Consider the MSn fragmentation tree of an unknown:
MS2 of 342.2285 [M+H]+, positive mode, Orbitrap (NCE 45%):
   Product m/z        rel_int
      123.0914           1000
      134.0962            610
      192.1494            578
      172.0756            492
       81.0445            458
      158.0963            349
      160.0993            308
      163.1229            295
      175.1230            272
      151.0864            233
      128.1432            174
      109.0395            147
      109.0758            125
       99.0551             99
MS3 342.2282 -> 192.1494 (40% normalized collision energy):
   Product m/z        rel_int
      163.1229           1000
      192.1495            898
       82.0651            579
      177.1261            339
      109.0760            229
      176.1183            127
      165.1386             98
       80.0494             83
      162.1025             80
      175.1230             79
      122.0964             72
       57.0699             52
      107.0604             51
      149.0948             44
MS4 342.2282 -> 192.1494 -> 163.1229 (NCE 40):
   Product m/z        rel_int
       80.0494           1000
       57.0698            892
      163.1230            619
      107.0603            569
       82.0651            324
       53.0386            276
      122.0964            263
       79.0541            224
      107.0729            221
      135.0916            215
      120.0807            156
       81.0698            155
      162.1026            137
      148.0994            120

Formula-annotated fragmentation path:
C19H28N5O+ -(C8H10N2O)-> C11H18N3+ -(CH3N)-> C10H15N2+
Q: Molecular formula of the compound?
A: C19H27N5O
Q: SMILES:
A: CC(C)n1ccc(CC(=O)N2CCc3nc(C(C)(C)C)ncc3C2)n1
